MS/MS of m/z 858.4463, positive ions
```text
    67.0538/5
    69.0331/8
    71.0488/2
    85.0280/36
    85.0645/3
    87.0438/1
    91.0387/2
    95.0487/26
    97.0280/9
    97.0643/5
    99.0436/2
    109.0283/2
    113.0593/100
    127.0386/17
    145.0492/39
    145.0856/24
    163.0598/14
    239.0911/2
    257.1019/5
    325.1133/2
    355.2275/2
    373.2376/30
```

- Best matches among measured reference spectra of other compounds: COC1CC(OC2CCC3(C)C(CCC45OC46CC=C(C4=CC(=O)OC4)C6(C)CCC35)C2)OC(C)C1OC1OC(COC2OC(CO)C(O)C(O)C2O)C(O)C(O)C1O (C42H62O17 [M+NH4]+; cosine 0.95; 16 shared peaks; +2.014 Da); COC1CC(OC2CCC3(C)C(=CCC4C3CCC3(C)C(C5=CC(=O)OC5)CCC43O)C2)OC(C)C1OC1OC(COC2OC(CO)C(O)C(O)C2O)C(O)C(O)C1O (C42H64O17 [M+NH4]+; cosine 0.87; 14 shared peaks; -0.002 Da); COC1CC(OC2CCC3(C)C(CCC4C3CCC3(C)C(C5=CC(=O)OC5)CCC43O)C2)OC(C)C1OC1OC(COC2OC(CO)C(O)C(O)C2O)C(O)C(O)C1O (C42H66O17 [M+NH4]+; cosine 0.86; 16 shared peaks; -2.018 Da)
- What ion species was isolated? [M+NH4]+
- Which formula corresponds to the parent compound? C42H64O17
- Compound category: Carbohydrates and carbohydrate conjugates
- Biosynthesis-based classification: Terpenoids / Steroids / Cardenolides
- In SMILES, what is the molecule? COC1CC(OC2CCC3(C)C(CCC45CCC(C6=CC(=O)OC6)C(C)(CCC43)C5=O)C2)OC(C)C1OC1OC(COC2OC(CO)C(O)C(O)C2O)C(O)C(O)C1O
- Predominant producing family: Apocynaceae
- Instrument: Orbitrap ID-X
- Collision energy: NCE 30%
